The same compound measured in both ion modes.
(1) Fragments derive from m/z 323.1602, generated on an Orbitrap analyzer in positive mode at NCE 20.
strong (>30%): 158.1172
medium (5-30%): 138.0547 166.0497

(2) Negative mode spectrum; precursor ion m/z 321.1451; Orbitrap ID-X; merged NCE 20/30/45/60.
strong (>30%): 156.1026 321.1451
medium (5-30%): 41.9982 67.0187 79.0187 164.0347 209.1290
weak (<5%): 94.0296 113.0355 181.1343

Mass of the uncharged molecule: 322.1529 from 323.1602 as [M+H]+; 322.1524 from 321.1451 as [M-H]-.
Q: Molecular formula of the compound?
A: C16H22N2O5
Q: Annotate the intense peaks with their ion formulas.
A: from the [M-H]- precursor, 209.1290 C11H17N2O2-, 164.0347 C8H6NO3-, 156.1026 C8H14NO2-, 79.0187 C5H3O-, 41.9982 CNO-
Q: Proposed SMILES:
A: CC(NC(=O)c1ccco1)C(=O)N1CCCC(CCC(=O)O)C1
